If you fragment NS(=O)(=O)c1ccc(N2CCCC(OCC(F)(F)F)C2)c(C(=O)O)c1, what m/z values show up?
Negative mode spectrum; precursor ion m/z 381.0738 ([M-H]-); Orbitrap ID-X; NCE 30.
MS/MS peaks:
317.077   100 <C13H15F2N2O3S-> / 237.070   83 / 99.006   55 <C2H2F3O-> / 79.000   3 <C2HF2O-> / 68.995   24 <CF3->
